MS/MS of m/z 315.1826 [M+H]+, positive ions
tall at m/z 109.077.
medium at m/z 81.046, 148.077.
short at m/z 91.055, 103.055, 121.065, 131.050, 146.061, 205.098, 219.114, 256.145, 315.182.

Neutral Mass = 314.1743
Formula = C17H22N4O2
Fragments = 148.077 C9H10NO+, 109.077 C6H9N2+, 81.046 C4H5N2+
Smiles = CCn1cc(CN(C)C(=O)C2NCCOc3ccccc32)cn1
Name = N-[(1-ethyl-1H-pyrazol-4-yl)methyl]-N-methyl-2,3,4,5-tetrahydro-1,4-benzoxazepine-5-carboxamide
Instrument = Bruker timsTOF Pro 2
Collision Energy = stepped 20/40/60 eV
Ccs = 176.2
